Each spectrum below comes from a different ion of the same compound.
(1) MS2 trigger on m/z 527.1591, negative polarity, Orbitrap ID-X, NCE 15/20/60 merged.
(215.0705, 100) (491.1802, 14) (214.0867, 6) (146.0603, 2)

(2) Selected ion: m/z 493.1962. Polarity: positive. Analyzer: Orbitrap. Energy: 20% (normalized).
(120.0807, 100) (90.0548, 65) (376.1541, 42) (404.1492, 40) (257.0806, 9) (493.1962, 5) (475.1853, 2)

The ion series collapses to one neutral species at 492.1897 from 527.1591 as [M+Cl]-; 492.1889 from 493.1962 as [M+H]+.
Molecular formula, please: C27H28N2O7
Fragment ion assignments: from the [M+Cl]- precursor, 491.1802 C27H27N2O7-; 215.0705 C13H11O3-; 214.0867 C13H12NO2-
Any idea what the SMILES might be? Cc1cc(OCC(=O)NC(Cc2ccccc2)C(=O)NCCC(=O)O)c2c3c(c(=O)oc2c1)CCC3
Give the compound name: EiM07-17368
